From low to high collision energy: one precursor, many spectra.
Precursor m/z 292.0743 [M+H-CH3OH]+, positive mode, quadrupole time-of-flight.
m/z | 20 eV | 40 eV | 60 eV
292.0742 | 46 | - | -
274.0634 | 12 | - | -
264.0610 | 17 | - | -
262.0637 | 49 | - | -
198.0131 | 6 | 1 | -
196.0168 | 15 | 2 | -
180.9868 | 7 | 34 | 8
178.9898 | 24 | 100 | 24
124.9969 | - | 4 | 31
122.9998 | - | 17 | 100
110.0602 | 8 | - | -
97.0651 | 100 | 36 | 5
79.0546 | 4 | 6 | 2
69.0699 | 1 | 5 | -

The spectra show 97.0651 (C6H9O+) as the strongest signal at low energy, with 122.9998 (C7H4Cl+) taking its place at high energy.
1. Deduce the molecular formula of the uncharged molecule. C16H18ClNO4
2. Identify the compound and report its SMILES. COC1(CNC(=O)c2cc3cc(Cl)ccc3o2)CCOCC1
